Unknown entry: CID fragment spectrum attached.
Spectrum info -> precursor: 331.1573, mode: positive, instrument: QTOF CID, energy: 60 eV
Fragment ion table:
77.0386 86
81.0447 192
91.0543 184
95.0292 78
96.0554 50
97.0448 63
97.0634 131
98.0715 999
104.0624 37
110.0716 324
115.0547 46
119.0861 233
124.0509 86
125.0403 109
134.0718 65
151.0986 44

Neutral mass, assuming [M+H]+: 331.1573 - 1.0073 = 330.1500 Da.
Elemental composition C17H19FN4O2 (+2.5 ppm, RDBE 10), picked from 52 formulas within 10 ppm.
Product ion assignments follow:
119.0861 C9H11+, loss of C8H9FN4O2
110.0716 C5H8N3+, loss of C12H12FNO2
98.0715 C4H8N3+, loss of C13H12FNO2
91.0543 C7H7+, loss of C10H13FN4O2
81.0447 C4H5N2+, loss of C13H15FN2O2
Output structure Cc1cc(NC(=O)CCCOc2ccccc2F)n(CCC#N)n1, formula C17H19FN4O2.
